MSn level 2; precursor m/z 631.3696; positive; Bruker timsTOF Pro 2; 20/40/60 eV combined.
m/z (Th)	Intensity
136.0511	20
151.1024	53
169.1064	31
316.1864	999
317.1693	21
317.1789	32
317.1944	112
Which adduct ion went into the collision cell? [2M+H]+. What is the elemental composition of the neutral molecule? C15H21N7O. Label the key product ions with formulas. 316.1864 C15H22N7O+. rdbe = 9. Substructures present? amide; tertiary amine; pyridine. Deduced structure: Cc1nnc2n1CC(C(=O)Nc1ccc(N(C)C)nc1)N(C)C2.
